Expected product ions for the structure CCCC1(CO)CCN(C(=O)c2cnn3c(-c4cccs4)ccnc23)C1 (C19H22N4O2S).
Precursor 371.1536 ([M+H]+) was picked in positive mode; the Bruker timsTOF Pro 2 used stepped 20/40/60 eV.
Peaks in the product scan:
146.0063 3
173.0175 7
200.0285 16
228.0233 100
371.1542 36
Ion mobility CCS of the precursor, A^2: 186.4
